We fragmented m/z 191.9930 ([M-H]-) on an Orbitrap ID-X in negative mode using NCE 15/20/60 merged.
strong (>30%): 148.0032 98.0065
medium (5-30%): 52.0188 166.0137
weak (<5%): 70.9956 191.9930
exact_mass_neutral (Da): 193.0009. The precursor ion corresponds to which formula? C6H4F2NO2S-. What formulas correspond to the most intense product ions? 148.0032 C5H4F2NS-, 98.0065 C4H4NS-. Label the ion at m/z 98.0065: C4H4NS-. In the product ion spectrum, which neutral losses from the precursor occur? CO2 (carbon dioxide) to 148.0032. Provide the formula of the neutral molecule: C6H5F2NO2S. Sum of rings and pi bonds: 4. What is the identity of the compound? 2,2-difluoro-2-(4-methyl-1,3-thiazol-2-yl)acetic acid. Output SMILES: Cc1csc(C(F)(F)C(=O)O)n1.
